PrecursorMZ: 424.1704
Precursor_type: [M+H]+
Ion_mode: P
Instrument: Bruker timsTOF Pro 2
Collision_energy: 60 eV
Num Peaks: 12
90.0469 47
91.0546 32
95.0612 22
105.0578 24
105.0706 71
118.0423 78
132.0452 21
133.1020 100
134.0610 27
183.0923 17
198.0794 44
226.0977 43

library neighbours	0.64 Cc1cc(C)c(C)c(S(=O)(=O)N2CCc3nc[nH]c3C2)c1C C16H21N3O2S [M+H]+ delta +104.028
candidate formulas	C23H25N3O3S (+3.5 ppm), C17H27ClF5NO3 (+7.5 ppm), C15H24F3N7O2S (-7.8 ppm); 160 CHNOPSFCl formulas within 10 ppm
formula	C23H25N3O3S
precursor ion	C23H26N3O3S+
groups	amide; sulfonamide; benzene ring; pyridine
smiles	Cc1cc(C)c(C)c(S(=O)(=O)NCc2ccc(C(=O)Nc3cccnc3)cc2)c1C
